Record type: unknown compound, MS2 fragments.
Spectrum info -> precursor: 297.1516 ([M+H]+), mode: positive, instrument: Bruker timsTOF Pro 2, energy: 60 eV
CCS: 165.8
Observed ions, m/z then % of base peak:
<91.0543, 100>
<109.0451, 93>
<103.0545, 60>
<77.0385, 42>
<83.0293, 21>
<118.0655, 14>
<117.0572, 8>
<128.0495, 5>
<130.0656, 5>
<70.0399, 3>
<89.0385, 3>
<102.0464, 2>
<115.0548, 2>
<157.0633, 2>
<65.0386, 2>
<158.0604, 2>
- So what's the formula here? C17H17FN4
- Putative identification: [(2-fluorophenyl)methyl][1-phenyl-2-(1H-1,2,4-triazol-1-yl)ethyl]amine
- Elucidated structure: Fc1ccccc1CNC(Cn1cncn1)c1ccccc1
